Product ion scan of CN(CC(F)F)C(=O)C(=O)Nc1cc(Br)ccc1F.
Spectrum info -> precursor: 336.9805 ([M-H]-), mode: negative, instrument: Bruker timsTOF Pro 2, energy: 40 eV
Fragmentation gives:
78.920(100) Br-
94.046(4) C3H6F2N-
130.030(3)
195.940(26) C7H3BrNO-
213.929(7)
248.961(3)
Collision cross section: 161.0
